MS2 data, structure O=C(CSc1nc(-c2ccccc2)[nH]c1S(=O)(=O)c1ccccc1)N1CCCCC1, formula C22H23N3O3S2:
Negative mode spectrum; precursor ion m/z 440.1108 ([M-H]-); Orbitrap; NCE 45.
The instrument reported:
147.0150 2
202.0207 9
214.0206 64
220.9849 10
249.0492 100
266.0517 2
314.0190 7
355.0216 15
